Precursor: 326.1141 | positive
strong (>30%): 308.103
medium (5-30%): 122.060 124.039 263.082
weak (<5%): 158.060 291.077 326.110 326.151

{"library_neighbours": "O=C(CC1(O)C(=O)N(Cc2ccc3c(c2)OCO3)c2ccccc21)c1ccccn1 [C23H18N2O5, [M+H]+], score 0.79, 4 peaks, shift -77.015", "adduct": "[M+H]+", "formula": "C17H15N3O4", "smiles": "NC(=O)CN1C(=O)C(O)(CC(=O)c2ccccn2)c2ccccc21", "instrument": "Orbitrap ID-X", "collision_energy": "15% (normalized)"}
